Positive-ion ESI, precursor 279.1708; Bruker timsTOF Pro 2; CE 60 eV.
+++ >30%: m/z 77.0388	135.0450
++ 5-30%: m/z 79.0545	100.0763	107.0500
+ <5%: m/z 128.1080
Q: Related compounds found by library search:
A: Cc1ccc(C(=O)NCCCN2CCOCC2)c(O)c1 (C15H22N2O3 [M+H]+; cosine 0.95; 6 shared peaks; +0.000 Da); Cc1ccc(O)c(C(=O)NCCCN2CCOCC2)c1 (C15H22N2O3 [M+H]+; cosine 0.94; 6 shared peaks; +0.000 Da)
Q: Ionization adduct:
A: [M+H]+
Q: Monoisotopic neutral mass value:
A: 278.1630
Q: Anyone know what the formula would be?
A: C15H22N2O3
Q: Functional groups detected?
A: amide, phenol, tertiary amine, benzene ring, morpholine
Q: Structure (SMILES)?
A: Cc1cccc(C(=O)NCCCN2CCOCC2)c1O
